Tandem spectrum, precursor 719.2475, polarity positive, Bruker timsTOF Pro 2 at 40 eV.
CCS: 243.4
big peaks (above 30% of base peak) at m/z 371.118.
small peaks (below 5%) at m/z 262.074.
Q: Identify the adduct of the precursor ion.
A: [2M+Na]+
Q: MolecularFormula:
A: C18H18F2N2O3
